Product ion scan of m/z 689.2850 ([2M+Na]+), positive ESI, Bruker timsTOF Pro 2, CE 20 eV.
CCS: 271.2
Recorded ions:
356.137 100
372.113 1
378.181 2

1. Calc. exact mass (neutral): 333.1477
2. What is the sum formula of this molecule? C20H19N3O2
